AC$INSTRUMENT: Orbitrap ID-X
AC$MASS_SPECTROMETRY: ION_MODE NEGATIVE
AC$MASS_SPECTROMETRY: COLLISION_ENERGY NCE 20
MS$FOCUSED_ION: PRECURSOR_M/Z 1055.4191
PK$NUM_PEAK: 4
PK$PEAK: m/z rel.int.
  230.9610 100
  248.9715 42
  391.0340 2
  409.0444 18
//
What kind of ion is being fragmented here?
[M-H]-
Anyone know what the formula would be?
C52H74Cl2O18
Precursor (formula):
C52H73Cl2O18-
For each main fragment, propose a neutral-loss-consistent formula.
248.9715 C9H7Cl2O4-; 230.9610 C9H5Cl2O3-
To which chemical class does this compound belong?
Phenylpropanoids and polyketides > Macrolides and analogues
Biosynthesis-based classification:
Polyketides > Macrolides > Ansa macrolides
What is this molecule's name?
Fidaxomicin
SMILES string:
CCc1c(Cl)c(O)c(Cl)c(O)c1C(=O)OC1C(C)OC(OCC2=CC=CCC(O)C(C)=CC(CC)C(OC3OC(C)(C)C(OC(=O)C(C)C)C(O)C3O)C(C)=CC(C)=CCC(C(C)O)OC2=O)C(OC)C1O
